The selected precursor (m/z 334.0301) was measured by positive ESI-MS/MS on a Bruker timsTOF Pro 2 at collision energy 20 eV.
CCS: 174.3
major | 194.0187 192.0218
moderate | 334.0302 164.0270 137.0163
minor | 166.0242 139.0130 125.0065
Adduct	[M+H]+
Neutral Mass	333.0226
Formula	C16H12ClNO3S
Precursor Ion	C16H13ClNO3S+
Fragments	192.0218 C10H7ClNO+; 164.0270 C9H7ClN+
Rdbe	11
Name	4-[(benzenesulfonyl)methyl]-2-(3-chlorophenyl)-1,3-oxazole
Smiles	O=S(=O)(Cc1coc(-c2cccc(Cl)c2)n1)c1ccccc1
